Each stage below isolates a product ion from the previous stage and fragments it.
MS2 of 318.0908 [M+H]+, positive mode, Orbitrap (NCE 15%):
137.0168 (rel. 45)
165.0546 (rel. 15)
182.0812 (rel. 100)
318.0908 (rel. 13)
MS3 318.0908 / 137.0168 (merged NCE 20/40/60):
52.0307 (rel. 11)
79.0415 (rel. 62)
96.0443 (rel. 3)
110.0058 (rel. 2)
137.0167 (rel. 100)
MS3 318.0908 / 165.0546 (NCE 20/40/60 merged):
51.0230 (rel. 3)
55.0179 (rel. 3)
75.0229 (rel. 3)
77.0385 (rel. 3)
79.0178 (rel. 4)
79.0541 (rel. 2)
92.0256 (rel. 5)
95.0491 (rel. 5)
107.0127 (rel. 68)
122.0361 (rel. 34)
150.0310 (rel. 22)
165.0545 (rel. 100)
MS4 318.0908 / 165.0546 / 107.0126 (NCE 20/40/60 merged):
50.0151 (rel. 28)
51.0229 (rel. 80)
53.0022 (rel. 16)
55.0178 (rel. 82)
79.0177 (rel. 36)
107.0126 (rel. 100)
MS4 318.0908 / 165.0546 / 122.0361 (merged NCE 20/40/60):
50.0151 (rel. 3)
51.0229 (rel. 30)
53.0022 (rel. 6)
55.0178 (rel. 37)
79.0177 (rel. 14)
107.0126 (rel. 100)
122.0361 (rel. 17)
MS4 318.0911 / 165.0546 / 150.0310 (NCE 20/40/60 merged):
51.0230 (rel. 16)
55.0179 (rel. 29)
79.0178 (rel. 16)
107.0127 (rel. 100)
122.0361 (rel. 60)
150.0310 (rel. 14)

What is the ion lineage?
C15H16N3O3S+, minus C9H11NO3 gives C6H5N2S+
C15H16N3O3S+, minus C6H7N3S gives C9H9O3+, minus C3H6O gives C6H3O2+
C15H16N3O3S+, minus C6H7N3S gives C9H9O3+, minus C2H3O gives C7H6O2+
C15H16N3O3S+, minus C6H7N3S gives C9H9O3+, minus CH3 gives C8H6O3+
formula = C15H15N3O3S
smiles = COc1cccc(OC)c1C(=O)NC(=S)Nc1cccnc1
